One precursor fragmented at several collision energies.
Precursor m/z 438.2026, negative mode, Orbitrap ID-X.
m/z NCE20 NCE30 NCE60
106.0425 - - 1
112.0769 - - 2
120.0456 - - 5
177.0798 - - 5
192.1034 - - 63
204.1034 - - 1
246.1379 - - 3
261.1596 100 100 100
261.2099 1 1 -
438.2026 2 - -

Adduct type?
[M-H]-
Chemical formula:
C24H29N3O5
Tentative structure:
c12ccc(NC(=O)N3CCCC(C)(C(=O)NCc4cccc(OC)c4)C3)cc1OCCO2
Compound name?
N1-(2,3-DIHYDRO-1,4-BENZODIOXIN-6-YL)-N3-[(3-METHOXYPHENYL)METHYL]-3-METHYLPIPERIDINE-1,3-DICARBOXAMIDE
